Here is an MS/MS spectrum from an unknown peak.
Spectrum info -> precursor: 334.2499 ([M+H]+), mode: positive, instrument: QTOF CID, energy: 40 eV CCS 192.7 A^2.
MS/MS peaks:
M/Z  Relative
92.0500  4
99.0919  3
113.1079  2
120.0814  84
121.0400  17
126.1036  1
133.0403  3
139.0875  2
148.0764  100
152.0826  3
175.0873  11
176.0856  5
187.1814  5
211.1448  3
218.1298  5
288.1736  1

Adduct [M+H]+ -> M = 334.2499 - 1.0073 = 333.2426 Da
10 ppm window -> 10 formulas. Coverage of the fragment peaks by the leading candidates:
C16H32FN3O3 -0.4 ppm, 5%
C19H31N3O2 +3.0 ppm, 97%
C16H35N3O2S -7.1 ppm, 5%
C24H31N -9.1 ppm, 35%
The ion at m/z 148.0764 discriminates the candidates: C19H31N3O2 gives C9H10NO+, while C24H31N offers no subformula.
Most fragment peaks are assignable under C19H31N3O2, so it is kept (+3.0 ppm, RDBE 6).
Subformula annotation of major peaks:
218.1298 C12H16N3O+, loss of C7H16O
187.1814 C10H23N2O+, loss of C9H9NO
175.0873 C10H11N2O+, loss of C9H21NO
148.0764 C9H10NO+, loss of C10H22N2O
120.0814 C8H10N+, loss of C11H22N2O2
92.0500 C6H6N+, loss of C13H26N2O2
Suggested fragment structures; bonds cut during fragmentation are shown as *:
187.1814 *N1CCN(CC(O)C(C)(C)C)CC1
148.0764 *C(=O)CCCc1ccccn1
120.0814 *CCCc1ccccn1
92.0500 *Cc1ccccn1
It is 1-[4-(2-hydroxy-3,3-dimethylbutyl)piperazin-1-yl]-4-(pyridin-2-yl)butan-1-one, C19H31N3O2; SMILES string CC(C)(C)C(O)CN1CCN(C(=O)CCCc2ccccn2)CC1.
Record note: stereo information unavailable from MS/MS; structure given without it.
